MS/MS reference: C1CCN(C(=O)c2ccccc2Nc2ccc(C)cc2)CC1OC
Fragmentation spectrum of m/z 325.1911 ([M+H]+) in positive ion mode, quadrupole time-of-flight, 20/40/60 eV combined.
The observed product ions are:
	116.1080;20 = C6H14NO+
	167.0738;116 = C12H9N+
	195.0689;225 = C13H9NO+
	209.0844;26 = C14H11NO+
	210.0931;999 = C14H12NO+
